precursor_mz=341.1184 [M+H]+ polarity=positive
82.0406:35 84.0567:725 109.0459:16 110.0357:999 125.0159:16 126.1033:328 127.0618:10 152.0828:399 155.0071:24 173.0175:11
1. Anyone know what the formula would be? C15H18ClFN4O2
2. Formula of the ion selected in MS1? C15H19ClFN4O2+
3. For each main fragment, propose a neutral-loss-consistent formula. 126.1033 C6H12N3+; 84.0567 C3H6N3+
4. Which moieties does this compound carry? alcohol; urea; benzene ring; pyrazole; aryl fluoride; aryl chloride
5. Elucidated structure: CCCn1nccc1NC(=O)NC(CO)c1ccc(Cl)c(F)c1
6. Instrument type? Bruker timsTOF Pro 2
7. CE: 40 eV
8. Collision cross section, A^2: 178.5
